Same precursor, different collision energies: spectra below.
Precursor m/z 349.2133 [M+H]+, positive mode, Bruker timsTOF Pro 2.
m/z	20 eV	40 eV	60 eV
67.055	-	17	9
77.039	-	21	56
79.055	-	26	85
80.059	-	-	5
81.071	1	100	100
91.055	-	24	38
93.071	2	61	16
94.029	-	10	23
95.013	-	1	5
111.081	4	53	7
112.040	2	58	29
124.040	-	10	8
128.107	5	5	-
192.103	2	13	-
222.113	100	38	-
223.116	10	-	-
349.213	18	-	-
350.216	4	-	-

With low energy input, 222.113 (C12H16NO3+) is the prominent product ion; with high energy input, 81.071 (C6H9+) is.
{"fragments": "222.113 C12H16NO3+; 192.103 C11H14NO2+; 124.040 C6H6NO2+; 112.040 C5H6NO2+; 111.081 C7H11O+; 94.029 C5H4NO+; 93.071 C7H9+; 91.055 C7H7+", "formula": "C19H28N2O4", "name": "(1R,2S)-N1,N2-bis({6-oxaspiro[2.5]octan-1-yl})cyclopropane-1,2-dicarboxamide", "smiles": "O=C(NC1CC12CCOCC2)C1CC1C(=O)NC1CC12CCOCC2"}
